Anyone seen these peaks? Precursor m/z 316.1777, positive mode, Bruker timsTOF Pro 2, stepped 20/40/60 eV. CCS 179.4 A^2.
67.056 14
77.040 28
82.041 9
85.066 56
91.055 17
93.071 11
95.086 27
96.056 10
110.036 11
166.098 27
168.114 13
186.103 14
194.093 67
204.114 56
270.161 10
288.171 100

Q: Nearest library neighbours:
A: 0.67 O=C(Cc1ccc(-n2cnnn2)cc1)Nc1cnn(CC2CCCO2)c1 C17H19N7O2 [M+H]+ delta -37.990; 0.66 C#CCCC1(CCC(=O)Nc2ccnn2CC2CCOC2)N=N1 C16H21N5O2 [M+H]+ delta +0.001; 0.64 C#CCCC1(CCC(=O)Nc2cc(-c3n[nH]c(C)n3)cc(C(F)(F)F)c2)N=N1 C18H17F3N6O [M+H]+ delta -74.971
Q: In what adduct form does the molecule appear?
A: [M+H]+
Q: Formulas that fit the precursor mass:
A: C16H21N5O2 (+2.9 ppm), C15H26ClN3O2 (-3.0 ppm), C13H27F2NO3S (+7.8 ppm), C13H22F5N3 (-9.4 ppm); 24 CHNOPSFCl formulas within 10 ppm
Q: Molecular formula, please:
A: C16H21N5O2
Q: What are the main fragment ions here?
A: 288.171 C16H22N3O2+, 204.114 C11H14N3O+, 194.093 C9H12N3O2+, 166.098 C8H12N3O+, 95.086 C7H11+, 91.055 C7H7+, 85.066 C5H9O+, 77.040 C6H5+
Q: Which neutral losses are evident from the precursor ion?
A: N2 (nitrogen) to 288.171
Q: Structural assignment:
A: C#CCCC1(CCC(=O)Nc2cnn(CC3CCCO3)c2)N=N1
Q: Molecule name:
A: 3-[3-(but-3-yn-1-yl)-3H-diazirin-3-yl]-N-{1-[(oxolan-2-yl)methyl]-1H-pyrazol-4-yl}propanamide
